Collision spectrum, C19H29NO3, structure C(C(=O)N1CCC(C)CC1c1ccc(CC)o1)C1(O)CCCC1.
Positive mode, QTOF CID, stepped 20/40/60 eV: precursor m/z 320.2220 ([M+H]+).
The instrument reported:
mz	Abundance
81.0703	11
98.0969	52
109.0652	28
177.1282	100
206.1546	21
224.1654	11
302.2123	14
Ion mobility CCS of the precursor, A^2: 178.3
